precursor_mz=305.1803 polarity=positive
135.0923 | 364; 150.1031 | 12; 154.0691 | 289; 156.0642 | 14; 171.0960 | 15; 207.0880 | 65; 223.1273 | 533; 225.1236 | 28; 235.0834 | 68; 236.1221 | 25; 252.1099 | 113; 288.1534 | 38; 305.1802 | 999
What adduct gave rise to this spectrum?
[M+H]+
Which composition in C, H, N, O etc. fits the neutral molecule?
C16H24N4S
Translate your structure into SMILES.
Cn1cc(C2CCCN2Cc2csc(C(C)(C)C)n2)cn1
Instrument:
Bruker timsTOF Pro 2
Collision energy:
20 eV
Collision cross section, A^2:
173.7
